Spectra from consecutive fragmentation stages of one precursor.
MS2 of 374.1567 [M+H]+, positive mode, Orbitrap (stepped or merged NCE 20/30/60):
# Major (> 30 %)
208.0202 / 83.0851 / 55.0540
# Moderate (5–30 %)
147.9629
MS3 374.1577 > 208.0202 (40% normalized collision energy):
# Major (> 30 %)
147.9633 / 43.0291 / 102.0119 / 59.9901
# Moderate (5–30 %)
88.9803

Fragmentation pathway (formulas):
C16H28N3O3S2+ -(C11H18O)-> C5H10N3O2S2+
Molecular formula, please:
C16H27N3O3S2
Putative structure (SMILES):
CCCCC1CCC(C(=O)Nc2nnc(S(=O)(=O)CCC)s2)CC1
